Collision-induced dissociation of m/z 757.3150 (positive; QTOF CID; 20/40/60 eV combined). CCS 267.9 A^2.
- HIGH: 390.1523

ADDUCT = [2M+Na]+
FORMULA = C17H20F3N5O
